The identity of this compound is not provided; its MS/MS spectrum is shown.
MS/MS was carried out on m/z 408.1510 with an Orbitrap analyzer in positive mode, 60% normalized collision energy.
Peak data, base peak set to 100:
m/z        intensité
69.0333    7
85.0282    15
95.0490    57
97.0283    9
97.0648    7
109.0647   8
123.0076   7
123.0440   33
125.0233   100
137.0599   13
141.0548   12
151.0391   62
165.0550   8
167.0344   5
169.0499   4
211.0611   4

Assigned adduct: [M+NH4]+. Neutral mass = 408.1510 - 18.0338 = 390.1172 Da.
We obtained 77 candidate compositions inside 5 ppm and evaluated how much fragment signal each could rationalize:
C17H26O6S2 +0.2 ppm, 100%
C17H18N4O7 -1.0 ppm, 100%
C11H19N8O6P +1.7 ppm, 100%
C16H22O11 +2.5 ppm, 100%
Result: C16H22O11 (+2.5 ppm, RDBE 6). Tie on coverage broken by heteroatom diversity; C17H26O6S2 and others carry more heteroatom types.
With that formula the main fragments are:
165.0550 C9H9O3+, loss of C7H17NO8
151.0391 C8H7O3+, loss of C8H19NO8
141.0548 C7H9O3+, loss of C9H17NO8
137.0599 C8H9O2+, loss of C8H17NO9
125.0233 C6H5O3+, loss of C10H21NO8
123.0440 C7H7O2+, loss of C9H19NO9
97.0283 C5H5O2+, loss of C11H21NO9
95.0490 C6H7O+, loss of C10H19NO10
85.0282 C4H5O2+, loss of C12H21NO9
Annotation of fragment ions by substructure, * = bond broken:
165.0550 *C1=COC(*)C2C(C)OC(=O)CC12
85.0282 *CC(=O)OC(*)C
State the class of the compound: Organooxygen compounds
Solution: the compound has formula C16H22O11 and SMILES CC1OC(=O)CC2C(C(=O)O)=COC(OC3OC(CO)C(O)C(O)C3O)C12.
